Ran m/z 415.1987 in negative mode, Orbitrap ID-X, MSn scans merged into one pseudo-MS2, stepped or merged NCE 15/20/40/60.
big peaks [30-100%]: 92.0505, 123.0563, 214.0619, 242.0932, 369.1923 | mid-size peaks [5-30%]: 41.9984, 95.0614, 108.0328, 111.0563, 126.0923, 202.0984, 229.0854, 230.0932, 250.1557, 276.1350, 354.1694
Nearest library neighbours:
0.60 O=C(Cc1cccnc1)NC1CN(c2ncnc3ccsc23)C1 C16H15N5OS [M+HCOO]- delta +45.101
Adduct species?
[M+HCOO]-
Formulas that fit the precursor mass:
C20H26N4O3 (0.0 ppm), C17H30ClF3N2O (+1.7 ppm), C15H26F4N4O2 (+3.5 ppm), C19H31ClN2O3 (-4.9 ppm); 29 CHNOPSFCl formulas within 5 ppm
Assigned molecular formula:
C20H26N4O3
Canonical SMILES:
Cc1c(NC(=O)CNC(=O)C2CCCCC2)c(=O)n(-c2ccccc2)n1C
